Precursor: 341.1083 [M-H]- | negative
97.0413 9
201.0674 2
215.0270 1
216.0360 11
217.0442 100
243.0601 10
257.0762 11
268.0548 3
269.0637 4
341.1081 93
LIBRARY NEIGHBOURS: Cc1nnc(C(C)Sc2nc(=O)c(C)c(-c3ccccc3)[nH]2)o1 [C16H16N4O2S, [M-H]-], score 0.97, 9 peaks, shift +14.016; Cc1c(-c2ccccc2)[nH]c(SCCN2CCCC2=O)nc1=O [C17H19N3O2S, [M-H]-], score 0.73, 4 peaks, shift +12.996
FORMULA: C17H18N4O2S
SMILES: O=c1nc(SC(C)c2nnc(CC)o2)[nH]c(-c2ccccc2)c1C
NAME: 2-{[1-(5-ethyl-1,3,4-oxadiazol-2-yl)ethyl]sulfanyl}-5-methyl-6-phenyl-1,4-dihydropyrimidin-4-one
INSTRUMENT: Bruker timsTOF Pro 2
COLLISION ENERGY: 20 eV
CCS: 189.0
